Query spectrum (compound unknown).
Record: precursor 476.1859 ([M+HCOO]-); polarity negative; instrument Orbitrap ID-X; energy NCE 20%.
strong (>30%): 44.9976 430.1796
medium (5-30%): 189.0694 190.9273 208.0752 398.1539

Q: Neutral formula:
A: C22H29N3O4S
Q: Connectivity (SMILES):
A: COC1(CNC(=O)NC(c2ccccc2)c2ccccc2)CCN(S(C)(=O)=O)CC1
